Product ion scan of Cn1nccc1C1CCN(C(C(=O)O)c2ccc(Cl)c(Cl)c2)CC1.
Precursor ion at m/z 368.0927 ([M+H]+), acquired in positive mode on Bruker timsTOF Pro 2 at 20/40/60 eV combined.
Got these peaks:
mz: [84.082, 109.077, 111.000, 139.006, 146.977, 158.977, 166.135, 167.998, 174.972, 202.967, 322.088, 368.094]
abundance: [4, 7, 28, 2, 22, 6, 22, 4, 30, 20, 10, 100]
ann: ["C5H10N+", "C6H9N2+", "C6H4Cl+", null, "C6H5Cl2+", "C7H5Cl2+", "C9H16N3+", null, "C7H5Cl2O+", "C8H5Cl2O2+", "C16H18Cl2N3+", "C17H20Cl2N3O2+"]
CCS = 191.1
